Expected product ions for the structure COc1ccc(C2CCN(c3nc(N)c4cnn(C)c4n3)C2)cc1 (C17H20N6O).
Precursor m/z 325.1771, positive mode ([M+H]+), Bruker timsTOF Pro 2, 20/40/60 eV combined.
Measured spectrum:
strong (>30%): 148.063 [C6H6N5+] 177.089 [C7H9N6+] 325.179 [C17H21N6O+]
medium (5-30%): 161.097 [C11H13O+]
weak (<5%): 91.055 [C7H7+] 119.039 135.069 146.073 217.120 [C10H13N6+]
